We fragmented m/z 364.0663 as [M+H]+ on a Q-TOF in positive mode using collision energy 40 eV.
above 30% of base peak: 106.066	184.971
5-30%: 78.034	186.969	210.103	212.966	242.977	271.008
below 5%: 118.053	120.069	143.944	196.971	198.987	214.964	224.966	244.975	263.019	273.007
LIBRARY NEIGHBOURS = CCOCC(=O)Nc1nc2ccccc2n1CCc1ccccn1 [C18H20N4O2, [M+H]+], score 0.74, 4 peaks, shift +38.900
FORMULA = C16H18BrN3O2
NAME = ethyl 3-bromo-6-{methyl[2-(pyridin-2-yl)ethyl]amino}pyridine-2-carboxylate
SMILES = CCOC(=O)c1nc(N(C)CCc2ccccn2)ccc1Br
